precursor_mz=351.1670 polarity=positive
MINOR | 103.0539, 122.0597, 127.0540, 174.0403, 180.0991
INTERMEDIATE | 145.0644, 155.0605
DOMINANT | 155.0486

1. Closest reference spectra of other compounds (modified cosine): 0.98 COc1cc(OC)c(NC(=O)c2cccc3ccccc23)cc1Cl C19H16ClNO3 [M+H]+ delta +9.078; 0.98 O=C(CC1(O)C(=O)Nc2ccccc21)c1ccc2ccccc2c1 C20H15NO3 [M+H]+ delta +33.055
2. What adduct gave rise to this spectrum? [M+H]+
3. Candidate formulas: C17H18N8O (-1.8 ppm), C19H21F3N2O (-2.5 ppm), C15H27ClN2O5 (-3.2 ppm); 25 CHNOPSFCl formulas within 5 ppm
4. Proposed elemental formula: C19H21F3N2O
5. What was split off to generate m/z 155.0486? C8H15F3N2
6. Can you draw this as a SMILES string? O=C(NCC1CCN(CC(F)(F)F)CC1)c1cccc2ccccc12
7. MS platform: Orbitrap ID-X
8. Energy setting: NCE 60
